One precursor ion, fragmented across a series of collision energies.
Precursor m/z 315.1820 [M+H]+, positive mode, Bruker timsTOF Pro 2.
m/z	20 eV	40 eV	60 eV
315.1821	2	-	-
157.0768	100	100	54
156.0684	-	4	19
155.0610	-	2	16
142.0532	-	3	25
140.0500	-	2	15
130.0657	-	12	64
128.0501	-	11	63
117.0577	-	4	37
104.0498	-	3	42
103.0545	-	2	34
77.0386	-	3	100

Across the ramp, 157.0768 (C10H9N2+) is the base peak at the low end and 77.0386 (C6H5+) at the high end.
{"fragments": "157.0768 C10H9N2+; 156.0684 C10H8N2+; 155.0610 C10H7N2+; 142.0532 C9H6N2+; 140.0500 C10H6N+; 128.0501 C9H6N+; 77.0386 C6H5+", "formula": "C17H22N4O2", "smiles": "COCC1(C(N)=O)CCCN1Cc1cnn(-c2ccccc2)c1"}
